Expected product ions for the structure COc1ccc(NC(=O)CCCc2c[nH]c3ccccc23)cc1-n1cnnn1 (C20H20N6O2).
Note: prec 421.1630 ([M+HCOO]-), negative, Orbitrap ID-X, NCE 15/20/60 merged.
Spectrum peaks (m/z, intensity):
productMz:146.0346 ab:17 | productMz:147.0426 ab:45 | productMz:159.0551 ab:14 | productMz:174.0294 ab:79 | productMz:347.1489 ab:100 | productMz:375.1552 ab:20.
